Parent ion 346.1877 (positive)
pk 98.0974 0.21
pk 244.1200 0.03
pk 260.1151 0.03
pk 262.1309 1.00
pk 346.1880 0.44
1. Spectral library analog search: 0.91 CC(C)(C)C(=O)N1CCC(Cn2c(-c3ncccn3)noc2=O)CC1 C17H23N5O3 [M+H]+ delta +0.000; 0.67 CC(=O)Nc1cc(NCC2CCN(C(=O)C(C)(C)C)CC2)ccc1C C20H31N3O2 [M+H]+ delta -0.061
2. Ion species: [M+H]+
3. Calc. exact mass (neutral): 345.1801
4. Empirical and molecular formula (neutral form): C17H23N5O3
5. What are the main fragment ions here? 262.1309 C12H16N5O2+, 260.1151 C12H14N5O2+, 98.0974 C6H12N+
6. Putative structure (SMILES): c1cncc(-c2noc(=O)n2CC2CCN(C(=O)C(C)(C)C)CC2)n1
7. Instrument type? Bruker timsTOF Pro 2
8. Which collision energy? 20/40/60 eV combined
9. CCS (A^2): 183.5
